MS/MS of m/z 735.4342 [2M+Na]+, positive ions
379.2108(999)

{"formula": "C20H28N4O2", "fragments": "379.2108 C20H28N4NaO2+", "instrument": "Bruker timsTOF Pro 2", "collision_energy": "20/40/60 eV combined", "ccs": "277.0"}
